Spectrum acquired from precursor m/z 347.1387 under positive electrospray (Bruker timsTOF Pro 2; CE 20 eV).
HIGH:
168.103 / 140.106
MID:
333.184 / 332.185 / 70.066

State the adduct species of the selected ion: [M+H]+
Candidate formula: C16H18F4N2O2
Annotated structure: CC(C)C(=O)N1CCCC1C(=O)Nc1cc(C(F)(F)F)ccc1F
